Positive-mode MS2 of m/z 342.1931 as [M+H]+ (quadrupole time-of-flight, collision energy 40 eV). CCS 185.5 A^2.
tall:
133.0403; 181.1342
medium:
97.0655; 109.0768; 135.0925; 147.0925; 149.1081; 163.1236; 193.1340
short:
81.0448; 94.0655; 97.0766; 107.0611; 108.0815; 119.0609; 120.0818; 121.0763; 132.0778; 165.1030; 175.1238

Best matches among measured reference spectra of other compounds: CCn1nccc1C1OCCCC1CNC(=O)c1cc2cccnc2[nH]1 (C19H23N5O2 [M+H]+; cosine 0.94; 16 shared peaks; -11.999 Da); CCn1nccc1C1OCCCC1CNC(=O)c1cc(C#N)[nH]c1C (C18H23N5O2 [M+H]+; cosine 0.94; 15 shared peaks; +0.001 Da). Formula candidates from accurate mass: C13H26F3N5S (-0.8 ppm), C18H23N5O2 (+1.9 ppm), C15H29F2NO3S (+6.5 ppm), C13H21F2N9 (-8.7 ppm); 33 CHNOPSFCl formulas within 10 ppm. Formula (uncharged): C18H23N5O2. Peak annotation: 193.1340 C11H17N2O+, 181.1342 C10H17N2O+, 133.0403 C7H5N2O+. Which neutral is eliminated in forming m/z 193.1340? C7H7N3O. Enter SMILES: CCn1nccc1C1OCCCC1CNC(=O)c1ccc(C#N)n1C.
